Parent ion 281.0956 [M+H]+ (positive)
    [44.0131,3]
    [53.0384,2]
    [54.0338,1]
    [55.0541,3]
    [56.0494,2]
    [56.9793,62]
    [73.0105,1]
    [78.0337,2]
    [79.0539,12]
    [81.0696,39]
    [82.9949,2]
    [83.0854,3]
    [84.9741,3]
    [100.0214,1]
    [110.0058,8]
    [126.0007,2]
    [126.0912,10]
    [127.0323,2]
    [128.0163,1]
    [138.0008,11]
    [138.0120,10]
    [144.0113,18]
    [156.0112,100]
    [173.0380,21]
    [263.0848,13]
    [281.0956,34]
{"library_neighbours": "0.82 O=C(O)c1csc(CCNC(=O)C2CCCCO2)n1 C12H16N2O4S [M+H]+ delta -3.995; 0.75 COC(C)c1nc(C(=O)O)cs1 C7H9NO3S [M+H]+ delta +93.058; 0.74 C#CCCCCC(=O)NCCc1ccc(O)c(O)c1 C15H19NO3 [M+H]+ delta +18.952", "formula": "C13H16N2O3S", "fragments": "263.0848 C13H15N2O2S+; 173.0380 C6H9N2O2S+; 156.0112 C6H6NO2S+; 144.0113 C5H6NO2S+; 81.0696 C6H9+", "neutral_losses": "H2O (water) to 263.0848", "rdbe": "7", "smiles": "O=C(O)c1csc(CCNC(=O)C2CC=CCC2)n1", "instrument": "Orbitrap ID-X, MSn scans merged into one pseudo-MS2", "collision_energy": "merged NCE 15/20/40/60"}
